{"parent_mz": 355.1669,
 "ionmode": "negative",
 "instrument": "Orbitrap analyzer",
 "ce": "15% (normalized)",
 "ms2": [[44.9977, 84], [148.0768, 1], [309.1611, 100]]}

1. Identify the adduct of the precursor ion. [M+HCOO]-
2. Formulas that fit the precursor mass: C13H28Cl2N4 (-1.3 ppm), C19H22N2O2 (+1.8 ppm), C11H26N4O4S (+3.9 ppm), C9H23FN8OS (-4.1 ppm), C18H27ClO2 (-4.1 ppm); 14 CHNOPSFCl formulas within 5 ppm
3. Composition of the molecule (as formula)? C19H22N2O2
4. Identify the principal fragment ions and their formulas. 309.1611 C19H21N2O2-
5. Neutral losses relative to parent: CH2O2 (formic acid from the adduct) to 309.1611
6. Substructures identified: phenol; urea; benzene ring
7. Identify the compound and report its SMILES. O=C(NCCc1cccc(C)c1)N1CCc2ccc(O)cc2C1
